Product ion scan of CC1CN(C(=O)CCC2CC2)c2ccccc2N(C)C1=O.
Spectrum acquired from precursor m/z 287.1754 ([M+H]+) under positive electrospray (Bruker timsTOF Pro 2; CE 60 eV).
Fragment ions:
abundant, 30-100%: 119.061 [C7H7N2+]; 120.069 [C7H8N2+]; 133.077 [C8H9N2+]. less abundant, 5-30%: 135.092 [C8H11N2+]; 92.050 [C6H6N+]; 131.061 [C8H7N2+]; 93.058 [C6H7N+]; 106.065 [C7H8N+]; 108.082 [C7H10N+]; 118.066 [C8H8N+]; 91.055 [C7H7+]. low abundance, 0-5%: 132.067 [C8H8N2+].
Collision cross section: 164.8
